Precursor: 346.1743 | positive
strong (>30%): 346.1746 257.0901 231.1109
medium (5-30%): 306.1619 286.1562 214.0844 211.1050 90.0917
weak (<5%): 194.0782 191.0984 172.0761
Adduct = [M+H]+
Formula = C16H22F3N3O2
Fragments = 257.0901 C12H12F3N2O+, 231.1109 C11H14F3N2+, 214.0844 C11H11F3N+
Smiles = CCC(CO)NC(=O)NC1CCN(c2ccccc2C(F)(F)F)C1
Instrument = Bruker timsTOF Pro 2
Collision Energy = 20 eV
Ccs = 175.3
